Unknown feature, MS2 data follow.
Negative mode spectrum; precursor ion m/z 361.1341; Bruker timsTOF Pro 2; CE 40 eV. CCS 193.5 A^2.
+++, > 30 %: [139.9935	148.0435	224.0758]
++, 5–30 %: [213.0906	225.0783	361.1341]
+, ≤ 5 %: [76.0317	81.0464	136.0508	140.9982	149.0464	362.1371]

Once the [M-H]- adduct is accounted for, M = 361.1341 + 1.0073 = 362.1414 Da.
91 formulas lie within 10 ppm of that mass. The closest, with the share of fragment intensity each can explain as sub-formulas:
C17H22N4O3S +0.3 ppm, 100%
C12H23ClN8OS +2.7 ppm, 97%
C14H23FN4O4S -2.8 ppm, 96%
C11H23N8O2PS +3.2 ppm, 98%
C14H20F2N4O5 +3.3 ppm, 96%
Fragment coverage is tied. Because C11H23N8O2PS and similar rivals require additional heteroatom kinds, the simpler C17H22N4O3S is chosen (+0.3 ppm; RDBE 9).
Explained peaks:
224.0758 C11H14NO2S-, loss of C6H7N3O
148.0435 C5H10NO2S-, loss of C12H11N3O
81.0464 C4H5N2-, loss of C13H16N2O3S
76.0317 C6H4-, loss of C11H17N4O3S
Rough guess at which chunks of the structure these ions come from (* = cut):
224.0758 *c1ccc(S(=O)(=O)N2CCCCC2)cc1
148.0435 *S(=O)(=O)N1CCCCC1
81.0464 *c1ccnn1C
76.0317 *c1ccc(*)cc1
Answer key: N-[(1-methyl-1H-pyrazol-5-yl)methyl]-4-(piperidine-1-sulfonyl)benzamide (C17H22N4O3S); SMILES Cn1nccc1CNC(=O)c1ccc(S(=O)(=O)N2CCCCC2)cc1
